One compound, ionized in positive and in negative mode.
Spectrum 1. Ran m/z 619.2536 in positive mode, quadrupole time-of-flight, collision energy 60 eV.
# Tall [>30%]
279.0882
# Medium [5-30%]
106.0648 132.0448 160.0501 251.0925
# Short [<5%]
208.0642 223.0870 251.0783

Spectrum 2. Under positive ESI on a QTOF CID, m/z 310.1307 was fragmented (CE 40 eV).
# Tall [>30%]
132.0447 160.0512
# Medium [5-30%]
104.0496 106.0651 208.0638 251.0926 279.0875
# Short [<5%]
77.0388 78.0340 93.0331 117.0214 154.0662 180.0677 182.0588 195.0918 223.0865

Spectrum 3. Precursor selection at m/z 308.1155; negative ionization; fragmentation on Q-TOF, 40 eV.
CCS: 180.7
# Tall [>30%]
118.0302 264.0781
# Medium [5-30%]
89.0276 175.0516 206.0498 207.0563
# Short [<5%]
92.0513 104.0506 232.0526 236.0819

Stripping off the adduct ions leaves 309.1232 from 619.2536 as [2M+H]+, 309.1234 from 310.1307 as [M+H]+, 309.1228 from 308.1155 as [M-H]-.
Proposed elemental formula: C16H15N5O2. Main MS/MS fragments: from the [M-H]- precursor, 264.0781 C15H10N3O2-, 175.0516 C9H7N2O2-, 118.0302 C7H4NO-, 104.0506 C7H6N-, 89.0276 C6H3N-. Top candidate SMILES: CNC(=O)c1cccc(NC(=O)c2ccc3c(c2)nnn3C)c1.
